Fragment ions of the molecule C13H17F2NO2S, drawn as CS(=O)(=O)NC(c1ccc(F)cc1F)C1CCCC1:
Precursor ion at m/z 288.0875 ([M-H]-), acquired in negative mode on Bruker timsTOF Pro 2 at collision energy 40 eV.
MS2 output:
m/z 63.962 = 2 O2S- / 73.009 = 9 C6H- / 78.986 = 28 CH3O2S- / 93.015 = 100 C6H2F- / 113.021 = 63 C6H3F2- / 174.060 = 38 C7H12NO2S-.
Ion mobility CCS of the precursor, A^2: 162.3
